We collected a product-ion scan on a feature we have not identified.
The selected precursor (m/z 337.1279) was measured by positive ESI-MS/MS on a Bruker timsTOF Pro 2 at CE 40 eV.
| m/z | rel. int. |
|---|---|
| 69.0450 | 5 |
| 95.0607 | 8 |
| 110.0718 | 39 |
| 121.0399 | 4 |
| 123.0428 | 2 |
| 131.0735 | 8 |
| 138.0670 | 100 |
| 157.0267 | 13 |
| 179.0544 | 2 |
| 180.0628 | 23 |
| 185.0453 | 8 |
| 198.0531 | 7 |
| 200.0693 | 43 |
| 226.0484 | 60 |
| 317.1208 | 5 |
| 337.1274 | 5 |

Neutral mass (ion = [M+H]+): 337.1279 - 1.0073 = 336.1206 Da.
With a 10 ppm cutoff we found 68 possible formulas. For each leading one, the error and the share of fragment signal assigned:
C11H13FN10O2 -0.2 ppm, 100%
C13H16F4N4O2 -0.9 ppm, 100%
C16H15F3N4O +2.5 ppm, 100%
Fragments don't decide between C16H15F3N4O and C11H13FN10O2 here. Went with C16H15F3N4O (+2.5 ppm, RDBE 10).
Identify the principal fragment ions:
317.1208 C16H15F2N4O+, loss of hydrogen fluoride (FH)
226.0484 C11H7F3NO+, loss of C5H9N3
200.0693 C10H9F3N+, loss of C6H7N3O
198.0531 C10H7F3N+, loss of C6H9N3O
138.0670 C6H8N3O+, loss of C10H8F3N
110.0718 C5H8N3+, loss of C11H8F3NO
95.0607 C5H7N2+, loss of C11H9F3N2O
ID: Cc1n[nH]c(C)c1NC(=O)c1cc2cc(C(F)(F)F)ccc2n1C  FORMULA: C16H15F3N4O
